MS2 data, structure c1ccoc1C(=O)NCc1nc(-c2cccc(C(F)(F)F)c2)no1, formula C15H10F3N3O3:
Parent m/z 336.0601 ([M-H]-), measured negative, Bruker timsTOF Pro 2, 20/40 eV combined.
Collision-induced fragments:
strong (>30%): 165.030 110.025 [C5H4NO2-]
medium (5-30%): 138.018 336.061 [C15H9F3N3O3-] 97.004
CCS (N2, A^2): 180.7
